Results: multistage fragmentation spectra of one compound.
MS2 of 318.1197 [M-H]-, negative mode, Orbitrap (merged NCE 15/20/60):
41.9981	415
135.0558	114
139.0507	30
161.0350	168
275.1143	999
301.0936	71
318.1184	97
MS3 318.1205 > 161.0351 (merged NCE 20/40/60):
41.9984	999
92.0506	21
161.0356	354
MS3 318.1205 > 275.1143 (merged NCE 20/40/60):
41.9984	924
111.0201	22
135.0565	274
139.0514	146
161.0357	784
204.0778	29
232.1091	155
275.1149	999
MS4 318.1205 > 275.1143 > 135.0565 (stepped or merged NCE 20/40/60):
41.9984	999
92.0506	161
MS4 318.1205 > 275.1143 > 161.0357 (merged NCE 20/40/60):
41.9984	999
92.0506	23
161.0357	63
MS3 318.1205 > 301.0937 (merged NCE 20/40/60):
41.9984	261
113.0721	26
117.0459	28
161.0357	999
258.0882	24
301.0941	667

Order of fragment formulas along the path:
C14H16N5O4- -(C6H11N3O2)-> C8H5N2O2-
C14H16N5O4- -(CHNO)-> C13H15N4O3- -(C6H8N2O2)-> C7H7N2O-
C14H16N5O4- -(CHNO)-> C13H15N4O3- -(C5H10N2O)-> C8H5N2O2-
C14H16N5O4- -(H3N)-> C14H13N4O4-
What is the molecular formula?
C14H17N5O4
Proposed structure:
N1CCCN(CC(=O)Nc2cccc(C(=O)NC(N)=O)c2)C1=O
